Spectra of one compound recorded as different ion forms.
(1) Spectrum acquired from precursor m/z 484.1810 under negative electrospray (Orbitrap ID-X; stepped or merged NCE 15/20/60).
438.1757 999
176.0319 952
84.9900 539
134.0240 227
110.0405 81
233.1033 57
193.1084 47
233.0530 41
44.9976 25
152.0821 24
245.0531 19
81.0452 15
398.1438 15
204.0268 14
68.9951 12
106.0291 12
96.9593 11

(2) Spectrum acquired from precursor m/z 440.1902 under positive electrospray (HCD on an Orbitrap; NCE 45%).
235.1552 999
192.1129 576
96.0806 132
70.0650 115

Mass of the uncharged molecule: 439.1828 from 484.1810 as [M+HCOO]-, 439.1829 from 440.1902 as [M+H]+.
- Top-ranked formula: C20H24F3N5O3
- Fragment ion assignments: from the [M+H]+ precursor, 235.1552 C12H19N4O+, 192.1129 C10H14N3O+, 96.0806 C6H10N+, 70.0650 C4H8N+
- Identify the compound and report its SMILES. Cn1nc(C2CCN(CC(=O)Nc3ccc(OC(F)(F)F)cc3)CC2)n(C2CC2)c1=O
